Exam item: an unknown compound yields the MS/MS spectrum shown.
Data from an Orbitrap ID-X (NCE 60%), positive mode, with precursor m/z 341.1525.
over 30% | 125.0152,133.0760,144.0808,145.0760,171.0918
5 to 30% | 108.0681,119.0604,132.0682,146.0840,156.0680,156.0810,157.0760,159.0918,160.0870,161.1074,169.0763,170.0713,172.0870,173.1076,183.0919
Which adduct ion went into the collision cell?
[M+H]+
Composition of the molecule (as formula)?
C19H21ClN4
Name:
Liproxstatin-1
Enter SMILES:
Clc1cccc(CN=C2Nc3ccccc3NC23CCNCC3)c1
